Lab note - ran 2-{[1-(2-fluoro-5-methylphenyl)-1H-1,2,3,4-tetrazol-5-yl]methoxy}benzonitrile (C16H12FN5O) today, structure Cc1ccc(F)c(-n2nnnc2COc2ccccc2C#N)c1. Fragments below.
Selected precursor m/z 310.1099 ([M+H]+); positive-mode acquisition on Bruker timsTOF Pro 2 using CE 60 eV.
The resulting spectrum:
**30-100%** 102.0347	149.0564	163.0678
**5-30%** 75.0235	77.0391	96.0373	97.0455	104.0503	109.0456	116.0503	120.0453	122.0416	129.0458	130.0412	132.0456	143.0613
CCS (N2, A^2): 168.3
